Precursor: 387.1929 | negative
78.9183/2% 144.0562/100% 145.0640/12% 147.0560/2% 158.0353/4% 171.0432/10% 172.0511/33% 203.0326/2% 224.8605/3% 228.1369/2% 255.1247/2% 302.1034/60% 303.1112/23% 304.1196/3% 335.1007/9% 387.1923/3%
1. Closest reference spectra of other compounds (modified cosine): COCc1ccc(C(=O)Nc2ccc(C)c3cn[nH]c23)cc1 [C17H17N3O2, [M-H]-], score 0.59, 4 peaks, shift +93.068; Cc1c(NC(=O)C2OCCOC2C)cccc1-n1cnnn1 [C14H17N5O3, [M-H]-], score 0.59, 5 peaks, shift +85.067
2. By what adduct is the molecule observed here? [M-H]-
3. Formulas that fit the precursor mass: C20H34FO2PS (+0.2 ppm), C16H31F3N2O3S (-1.5 ppm), C14H25F5N6O (-2.1 ppm), C22H24N6O (-2.5 ppm); 38 CHNOPSFCl formulas within 5 ppm
4. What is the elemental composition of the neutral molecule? C22H24N6O
5. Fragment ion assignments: 302.1034 C17H12N5O-, 172.0511 C9H6N3O-, 144.0562 C8H6N3-
6. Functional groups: amide; tertiary amine; benzene ring; pyrrolidine; imidazole; pyrazole
7. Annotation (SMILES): CC1CCCN1Cc1nc2ccc(NC(=O)c3ccc4c(cnn4C)c3)cc2[nH]1
8. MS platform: Orbitrap ID-X
9. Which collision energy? NCE 60%
